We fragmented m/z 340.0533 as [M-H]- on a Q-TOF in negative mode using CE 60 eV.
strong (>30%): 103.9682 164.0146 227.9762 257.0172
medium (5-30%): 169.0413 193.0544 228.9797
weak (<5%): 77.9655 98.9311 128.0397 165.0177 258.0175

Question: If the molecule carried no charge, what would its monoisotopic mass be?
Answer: 341.0601
Question: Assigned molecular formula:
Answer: C14H16ClN3O3S
Question: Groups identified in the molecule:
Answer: sulfonamide, benzene ring, aryl chloride
Question: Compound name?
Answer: 2-chloro-N-(5-cyclopropyl-1,3,4-oxadiazol-2-yl)-5-propylbenzene-1-sulfonamide
Question: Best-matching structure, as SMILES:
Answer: CCCc1ccc(Cl)c(S(=O)(=O)Nc2nnc(C3CC3)o2)c1
